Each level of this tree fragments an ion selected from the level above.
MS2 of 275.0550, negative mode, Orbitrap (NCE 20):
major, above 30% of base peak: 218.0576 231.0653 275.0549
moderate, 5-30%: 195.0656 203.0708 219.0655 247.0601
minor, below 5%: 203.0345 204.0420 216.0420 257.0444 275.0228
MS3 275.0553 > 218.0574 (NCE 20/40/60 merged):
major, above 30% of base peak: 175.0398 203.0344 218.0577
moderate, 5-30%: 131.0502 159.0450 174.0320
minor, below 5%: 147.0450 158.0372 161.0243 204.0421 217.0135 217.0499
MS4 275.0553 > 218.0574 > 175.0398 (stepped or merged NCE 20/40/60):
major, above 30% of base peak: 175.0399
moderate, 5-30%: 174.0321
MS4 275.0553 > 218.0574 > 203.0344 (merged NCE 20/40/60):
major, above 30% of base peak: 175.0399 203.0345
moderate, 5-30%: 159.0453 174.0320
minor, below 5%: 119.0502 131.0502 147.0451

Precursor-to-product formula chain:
C14H11O6- -(C2HO2)-> C12H10O4- -(C2H3O)-> C10H7O3-
C14H11O6- -(C2HO2)-> C12H10O4- -(CH3)-> C11H7O4-
Q: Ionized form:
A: [M-H]-
Q: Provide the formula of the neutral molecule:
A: C14H12O6
Q: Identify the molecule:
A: Talaroflavone
Q: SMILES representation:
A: COc1cc(O)c2c(c1)C1(OC2=O)C(C)=CC(=O)C1O
